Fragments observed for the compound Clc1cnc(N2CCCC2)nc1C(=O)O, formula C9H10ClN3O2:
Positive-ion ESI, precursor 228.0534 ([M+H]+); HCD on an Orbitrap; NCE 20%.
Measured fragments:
87.9947: I = 25;
97.0759: I = 5;
182.0479: I = 100 <C8H9ClN3+>;
184.0635: I = 45 <C8H11ClN3+>;
228.0533: I = 96 <C9H11ClN3O2+>
